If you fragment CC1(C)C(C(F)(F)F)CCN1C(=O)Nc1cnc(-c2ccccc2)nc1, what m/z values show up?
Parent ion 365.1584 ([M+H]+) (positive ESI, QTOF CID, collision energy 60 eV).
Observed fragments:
m/z | Abund (%) | label
:-: | :-: | :-:
93.008 | 7 | 
104.050 | 5 | C7H6N+
116.050 | 8 | 
120.019 | 10 | C5H2N3O+
128.050 | 4 | 
143.061 | 6 | 
152.068 | 4 | C6H9F3N+
155.061 | 2 | C10H7N2+
170.071 | 6 | C10H8N3+
171.056 | 9 | 
198.067 | 100 | C11H8N3O+
